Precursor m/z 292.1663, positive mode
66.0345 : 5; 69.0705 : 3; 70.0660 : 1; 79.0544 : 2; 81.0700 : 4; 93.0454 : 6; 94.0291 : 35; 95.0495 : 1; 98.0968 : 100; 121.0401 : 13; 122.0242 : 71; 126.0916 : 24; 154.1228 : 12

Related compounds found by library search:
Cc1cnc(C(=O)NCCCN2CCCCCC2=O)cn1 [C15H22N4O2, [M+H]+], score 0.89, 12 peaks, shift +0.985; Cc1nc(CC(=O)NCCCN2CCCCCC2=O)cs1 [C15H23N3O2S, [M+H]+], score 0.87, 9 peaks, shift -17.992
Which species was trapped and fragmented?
[M+H]+
Possible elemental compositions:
C15H21N3O3 (+2.5 ppm), C13H26NO4P (-3.2 ppm), C9H22N7O2P (+6.1 ppm), C10H21F4N3O2 (+7.0 ppm), C12H25N3O3S (-9.1 ppm); 15 CHNOPSFCl formulas within 10 ppm
What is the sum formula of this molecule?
C15H21N3O3
For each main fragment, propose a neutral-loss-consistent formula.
126.0916 C7H12NO+, 122.0242 C6H4NO2+, 121.0401 C6H5N2O+, 98.0968 C6H12N+, 94.0291 C5H4NO+
Translate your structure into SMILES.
O=C(NCCCN1CCCCCC1=O)c1cccnc1O
MS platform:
Bruker timsTOF Pro 2
Energy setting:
60 eV
Collision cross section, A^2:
168.8
